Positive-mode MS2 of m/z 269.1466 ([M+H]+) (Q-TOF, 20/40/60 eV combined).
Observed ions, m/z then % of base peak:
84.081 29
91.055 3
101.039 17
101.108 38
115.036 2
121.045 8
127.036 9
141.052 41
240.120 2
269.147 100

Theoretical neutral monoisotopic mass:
268.1387
Which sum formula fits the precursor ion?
C14H19F2N2O+
Exercise: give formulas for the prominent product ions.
141.052 C8H7F2+, 127.036 C7H5F2+, 101.108 C5H13N2+, 101.039 C8H5+, 91.055 C7H7+, 84.081 C5H10N+
Suggest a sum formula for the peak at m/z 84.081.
C5H10N+
To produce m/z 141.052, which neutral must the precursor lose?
C6H12N2O
Fingerprint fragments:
91.055 = benzyl/tropylium
So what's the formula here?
C14H18F2N2O
double_bond_equivalents:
6
Which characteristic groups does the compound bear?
amide, primary amine, benzene ring, pyrrolidine, aryl fluoride
Proposed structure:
NCC1CCN(C(=O)CCc2cccc(F)c2F)C1
